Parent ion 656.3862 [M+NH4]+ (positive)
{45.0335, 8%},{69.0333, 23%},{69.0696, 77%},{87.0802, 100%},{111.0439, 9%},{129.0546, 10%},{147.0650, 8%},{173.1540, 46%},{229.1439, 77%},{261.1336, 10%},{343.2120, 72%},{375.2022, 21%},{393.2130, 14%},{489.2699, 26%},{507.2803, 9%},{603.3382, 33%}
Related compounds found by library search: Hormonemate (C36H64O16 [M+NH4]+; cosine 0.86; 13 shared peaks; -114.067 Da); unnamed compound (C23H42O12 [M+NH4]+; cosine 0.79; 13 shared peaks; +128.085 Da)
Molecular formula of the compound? C30H54O14
Determine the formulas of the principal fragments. 229.1439 C12H21O4+, 87.0802 C5H11O+, 69.0696 C5H9+
Compound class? Organic acids and derivatives > Peptidomimetics > Depsipeptides
Report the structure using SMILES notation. CCC(C)C(O)C(=O)OC(C(=O)OC(C(=O)OC(C(=O)OCC(O)C(O)C(O)C(O)CO)C(C)CC)C(C)CC)C(C)CC
Instrument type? Orbitrap ID-X
CE: NCE 15/20/30/60 merged
